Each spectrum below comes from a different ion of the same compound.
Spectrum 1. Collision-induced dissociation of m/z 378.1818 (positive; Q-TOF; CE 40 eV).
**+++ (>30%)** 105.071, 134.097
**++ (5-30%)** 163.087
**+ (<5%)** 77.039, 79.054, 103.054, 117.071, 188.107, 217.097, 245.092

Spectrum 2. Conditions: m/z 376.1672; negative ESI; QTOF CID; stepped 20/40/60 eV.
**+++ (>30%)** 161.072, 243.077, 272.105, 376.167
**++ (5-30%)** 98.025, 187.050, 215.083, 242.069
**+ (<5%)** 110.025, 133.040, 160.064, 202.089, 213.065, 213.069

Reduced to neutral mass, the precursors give 377.1745 from 378.1818 as [M+H]+; 377.1745 from 376.1672 as [M-H]-.
1. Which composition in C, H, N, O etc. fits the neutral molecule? C22H23N3O3
2. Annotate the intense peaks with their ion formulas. from the [M-H]- precursor, 272.105 C14H14N3O3-, 243.077 C13H11N2O3-, 215.083 C12H11N2O2-, 161.072 C9H9N2O-, 98.025 C4H4NO2-
3. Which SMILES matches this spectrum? O=C(Nc1ccc2c(c1)CCC(=O)N2)C1CC(=O)N(CCc2ccccc2)C1
